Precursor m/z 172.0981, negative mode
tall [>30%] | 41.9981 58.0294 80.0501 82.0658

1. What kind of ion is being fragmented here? [M-H]-
2. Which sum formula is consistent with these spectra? C8H15NO3
3. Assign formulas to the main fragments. 82.0658 C5H8N-; 80.0501 C5H6N-; 58.0294 C2H4NO-; 41.9981 CNO-
4. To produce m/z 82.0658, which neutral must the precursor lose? C3H6O3
5. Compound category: Lipids and lipid-like molecules > Fatty Acyls > Fatty acids and conjugates
6. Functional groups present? carboxylic acid, amide
7. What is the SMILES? C(CCNC(C)=O)CCC(=O)O
8. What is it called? 6-Acetamidohexanoic acid
9. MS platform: Orbitrap ID-X
10. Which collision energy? NCE 60%
